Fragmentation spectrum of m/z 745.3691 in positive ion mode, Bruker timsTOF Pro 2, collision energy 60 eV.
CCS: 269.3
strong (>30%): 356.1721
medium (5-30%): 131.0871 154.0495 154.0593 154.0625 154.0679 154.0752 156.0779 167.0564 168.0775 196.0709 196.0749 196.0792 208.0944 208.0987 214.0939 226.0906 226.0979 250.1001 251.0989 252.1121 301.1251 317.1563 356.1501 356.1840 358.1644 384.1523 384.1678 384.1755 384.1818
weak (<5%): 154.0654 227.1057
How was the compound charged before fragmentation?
[2M+Na]+
What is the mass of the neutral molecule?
361.1903
Molecular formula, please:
C21H23N5O
Main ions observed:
358.1644 C19H21N5NaO+; 356.1840 C20H23N5Na+; 156.0779 C9H11NNa+; 154.0654 C11H8N+; 154.0625 C9H9NNa+; 131.0871 C10H11+
Structure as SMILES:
Cc1ccc(Cc2nnn(CC(=O)NC(c3ccccc3)C3CC3)n2)cc1
